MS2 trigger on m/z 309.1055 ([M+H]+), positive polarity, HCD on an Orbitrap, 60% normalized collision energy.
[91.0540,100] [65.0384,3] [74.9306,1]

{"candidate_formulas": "C9H20Cl2F2N4O (0.0 ppm), C18H16N2OS (-0.4 ppm), C7H16ClF3N6O2 (+2.2 ppm), C13H16F4N2S (+3.9 ppm); 24 CHNOPSFCl formulas within 5 ppm", "formula": "C18H16N2OS", "diagnostic_ions": "91.0540 = benzyl/tropylium", "rdbe": "12", "smiles": "Cc1ccc2c(c1)N=C1C(CC(=O)N1Cc1ccccc1)S2", "name": "1-benzyl-7-methyl-3,3a-dihydropyrrolo[3,2-b][1,4]benzothiazin-2(1H)-one"}
